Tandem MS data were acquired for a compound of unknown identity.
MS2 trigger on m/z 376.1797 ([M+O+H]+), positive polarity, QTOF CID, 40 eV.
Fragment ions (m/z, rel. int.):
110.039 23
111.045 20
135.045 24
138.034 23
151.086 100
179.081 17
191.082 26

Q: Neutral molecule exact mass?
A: 359.1758
Q: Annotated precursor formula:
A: C18H23FN5O3+
Q: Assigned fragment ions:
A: 179.081 C9H11N2O2+; 151.086 C8H11N2O+; 111.045 C6H7O2+; 110.039 C6H5FN+
Q: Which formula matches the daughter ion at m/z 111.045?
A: C6H7O2+
Q: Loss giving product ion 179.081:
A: C9H12FN3O
Q: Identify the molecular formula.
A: C18H22FN5O2
Q: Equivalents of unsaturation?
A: 10
Q: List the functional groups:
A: amide, lactam, pyridine, pyrazole, aryl fluoride
Q: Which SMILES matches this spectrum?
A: O=C(Cc1ncccc1F)NCC1CCC(=O)N(C)C1c1cnn(C)c1
